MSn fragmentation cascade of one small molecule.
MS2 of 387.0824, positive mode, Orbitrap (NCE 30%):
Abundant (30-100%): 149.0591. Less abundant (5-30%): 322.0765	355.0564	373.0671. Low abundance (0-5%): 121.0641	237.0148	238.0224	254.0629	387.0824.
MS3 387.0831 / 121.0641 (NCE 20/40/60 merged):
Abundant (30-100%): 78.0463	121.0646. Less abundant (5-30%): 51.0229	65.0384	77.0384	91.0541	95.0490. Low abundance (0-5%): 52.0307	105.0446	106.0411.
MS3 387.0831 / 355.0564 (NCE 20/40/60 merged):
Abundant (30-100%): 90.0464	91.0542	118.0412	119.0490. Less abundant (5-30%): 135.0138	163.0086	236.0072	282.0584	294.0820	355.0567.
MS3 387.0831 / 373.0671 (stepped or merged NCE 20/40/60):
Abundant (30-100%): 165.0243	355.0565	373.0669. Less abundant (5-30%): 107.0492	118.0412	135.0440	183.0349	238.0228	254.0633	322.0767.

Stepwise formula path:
C19H19N2O3S2+, minus C11H10N2O2S2 gives C8H9O+
C19H19N2O3S2+, minus CH4O gives C18H15N2O2S2+
C19H19N2O3S2+, minus CH2 gives C18H17N2O3S2+
ADDUCT: [M+H]+
FORMULA: C19H18N2O3S2
SMILES: COC(=O)c1ccc(CSc2nc3sc4c(c3c(=O)n2C)CCC4)cc1
